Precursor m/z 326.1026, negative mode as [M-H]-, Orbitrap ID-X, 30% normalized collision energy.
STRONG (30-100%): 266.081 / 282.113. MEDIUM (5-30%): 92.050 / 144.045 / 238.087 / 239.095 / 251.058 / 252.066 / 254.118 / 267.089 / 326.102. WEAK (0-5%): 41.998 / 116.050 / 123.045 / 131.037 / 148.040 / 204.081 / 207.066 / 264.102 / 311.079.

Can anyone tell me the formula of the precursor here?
C18H16NO5-
Fragment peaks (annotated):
282.113 C17H16NO3-, 267.089 C16H13NO3-, 266.081 C16H12NO3-, 254.118 C16H16NO2-, 252.066 C15H10NO3-, 238.087 C15H12NO2-, 144.045 C9H6NO-, 92.050 C6H6N-
Molecular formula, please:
C18H17NO5
Identify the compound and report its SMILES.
COc1ccc(C=CC(=O)Nc2ccccc2C(=O)O)cc1OC
Molecule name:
tranilast
